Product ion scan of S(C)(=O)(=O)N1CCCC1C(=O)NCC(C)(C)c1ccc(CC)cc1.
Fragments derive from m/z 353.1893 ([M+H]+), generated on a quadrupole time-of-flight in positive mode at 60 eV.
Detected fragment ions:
MINOR: 115.054 [C9H7+] 133.102 [C10H13+] 93.070 [C7H9+] 78.985 [CH3O2S+] 78.047 [C6H6+] 84.081 [C5H10N+] | MODERATE: 148.043 [C5H10NO2S+] 117.070 [C9H9+] 104.062 [C8H8+] 105.070 [C8H9+] 103.055 [C8H7+] 77.039 [C6H5+] 79.055 [C6H7+] | MAJOR: 119.086 [C9H11+] 70.066 [C4H8N+] 91.055 [C7H7+]
CCS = 183.2
